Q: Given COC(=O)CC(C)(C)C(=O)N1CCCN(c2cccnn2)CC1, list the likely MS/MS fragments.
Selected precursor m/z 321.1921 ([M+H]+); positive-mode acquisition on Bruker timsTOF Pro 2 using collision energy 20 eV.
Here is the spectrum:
Abundant	289.167 [C15H21N4O2+] 321.193 [C16H25N4O3+]
Less abundant	162.103 [C9H12N3+] 179.130 [C9H15N4+] 261.172 [C14H21N4O+]
Low abundance	115.076 [C6H11O2+] 143.071 [C7H11O3+]
